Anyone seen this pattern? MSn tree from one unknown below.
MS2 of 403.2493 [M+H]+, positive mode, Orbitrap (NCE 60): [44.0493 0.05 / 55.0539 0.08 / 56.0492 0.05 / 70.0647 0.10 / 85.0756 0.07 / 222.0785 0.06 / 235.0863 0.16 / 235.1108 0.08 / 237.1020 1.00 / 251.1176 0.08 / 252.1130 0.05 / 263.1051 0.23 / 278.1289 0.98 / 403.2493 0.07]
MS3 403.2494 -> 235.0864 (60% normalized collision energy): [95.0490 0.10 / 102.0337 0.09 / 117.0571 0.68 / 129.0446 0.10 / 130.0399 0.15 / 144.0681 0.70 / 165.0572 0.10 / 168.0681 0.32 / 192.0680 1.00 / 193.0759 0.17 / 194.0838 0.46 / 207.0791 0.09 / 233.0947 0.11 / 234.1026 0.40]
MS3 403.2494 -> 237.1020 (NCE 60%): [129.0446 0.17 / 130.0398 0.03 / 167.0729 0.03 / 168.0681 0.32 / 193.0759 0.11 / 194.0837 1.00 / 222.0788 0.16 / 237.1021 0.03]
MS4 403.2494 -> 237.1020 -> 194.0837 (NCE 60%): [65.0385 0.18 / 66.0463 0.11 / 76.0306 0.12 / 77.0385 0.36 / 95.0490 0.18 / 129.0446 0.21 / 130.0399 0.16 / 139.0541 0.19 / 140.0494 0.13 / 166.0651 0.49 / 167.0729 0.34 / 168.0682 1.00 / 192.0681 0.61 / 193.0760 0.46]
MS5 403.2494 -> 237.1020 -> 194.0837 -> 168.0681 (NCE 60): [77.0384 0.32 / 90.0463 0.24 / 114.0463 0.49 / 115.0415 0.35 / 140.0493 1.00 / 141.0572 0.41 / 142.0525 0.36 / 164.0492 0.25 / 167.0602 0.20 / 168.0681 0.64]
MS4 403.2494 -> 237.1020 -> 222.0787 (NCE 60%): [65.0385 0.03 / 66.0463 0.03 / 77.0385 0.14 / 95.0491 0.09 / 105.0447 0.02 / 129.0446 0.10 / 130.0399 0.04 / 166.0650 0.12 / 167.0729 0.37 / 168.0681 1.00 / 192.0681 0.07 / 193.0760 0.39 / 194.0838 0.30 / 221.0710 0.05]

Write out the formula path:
C25H31N4O+ -(C10H20N2)-> C15H11N2O+
C25H31N4O+ -(C10H18N2)-> C15H13N2O+ -(C2H3O)-> C13H10N2+ -(C2H2)-> C11H8N2+
C25H31N4O+ -(C10H18N2)-> C15H13N2O+ -(CH3)-> C14H10N2O+
What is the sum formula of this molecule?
C25H30N4O
Molecule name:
4-(4-cyclohexylpiperazin-1-yl)-2-(4-methoxyphenyl)quinazoline
Resolved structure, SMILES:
COc1ccc(-c2nc(N3CCN(C4CCCCC4)CC3)c3ccccc3n2)cc1
